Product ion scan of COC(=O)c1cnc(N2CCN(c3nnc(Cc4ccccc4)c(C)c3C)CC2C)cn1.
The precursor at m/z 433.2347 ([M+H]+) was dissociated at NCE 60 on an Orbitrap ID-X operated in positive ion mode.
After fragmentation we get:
5 to 30%: 238.1336 [C15H16N3+]	180.0765 [C8H10N3O2+]	84.0803 [C5H10N+]	239.1287	93.0443 [C5H5N2+]	224.1180 [C14H14N3+]	166.0606 [C7H8N3O2+]	148.0866 [C8H10N3+]	226.1338 [C14H16N3+]	252.1480 [C16H18N3+]	212.1185 [C13H14N3+]	401.2083 [C23H25N6O+] | over 30%: 280.1807 [C18H22N3+]	240.1490 [C15H18N3+]	254.1647 [C16H20N3+]	91.0537 [C7H7+]
